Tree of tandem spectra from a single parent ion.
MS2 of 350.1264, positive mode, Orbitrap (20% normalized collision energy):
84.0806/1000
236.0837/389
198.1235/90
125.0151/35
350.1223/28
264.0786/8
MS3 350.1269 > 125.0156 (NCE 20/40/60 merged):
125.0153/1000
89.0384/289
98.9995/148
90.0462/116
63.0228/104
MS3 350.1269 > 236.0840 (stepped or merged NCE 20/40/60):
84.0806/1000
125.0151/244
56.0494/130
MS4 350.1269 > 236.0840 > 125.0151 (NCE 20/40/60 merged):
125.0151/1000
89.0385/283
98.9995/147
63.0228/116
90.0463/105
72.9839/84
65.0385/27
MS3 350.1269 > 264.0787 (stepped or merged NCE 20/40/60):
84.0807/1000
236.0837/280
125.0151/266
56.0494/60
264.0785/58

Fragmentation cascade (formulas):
C17H21ClN3O3+ -(C10H15N3O3)-> C7H6Cl+
C17H21ClN3O3+ -(C4H6N2O2)-> C13H15ClNO+ -(C6H9NO)-> C7H6Cl+
- The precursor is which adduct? [M+H]+
- Which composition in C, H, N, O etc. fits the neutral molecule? C17H20ClN3O3
- Canonical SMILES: COCc1noc(C2CCCCN2C(=O)Cc2ccccc2Cl)n1
